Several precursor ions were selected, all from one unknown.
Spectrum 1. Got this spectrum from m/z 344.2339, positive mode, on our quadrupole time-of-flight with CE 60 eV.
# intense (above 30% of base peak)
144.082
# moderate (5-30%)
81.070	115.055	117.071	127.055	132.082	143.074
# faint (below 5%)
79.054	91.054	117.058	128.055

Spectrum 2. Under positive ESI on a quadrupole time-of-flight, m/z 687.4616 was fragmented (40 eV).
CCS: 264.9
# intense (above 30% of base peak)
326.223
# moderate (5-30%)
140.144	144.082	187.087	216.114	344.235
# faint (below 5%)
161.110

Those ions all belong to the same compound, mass 343.2266 from 344.2339 as [M+H]+, 343.2272 from 687.4616 as [2M+H]+.
Formula: C20H29N3O2
Fragments: from the [2M+H]+ precursor, 344.235 C20H30N3O2+; 326.223 C20H28N3O+; 216.114 C12H14N3O+; 187.087 C11H11N2O+; 140.144 C9H18N+
Smiles: CC(O)(CNC(=O)NCCc1c[nH]c2ccccc12)C1CCCCC1
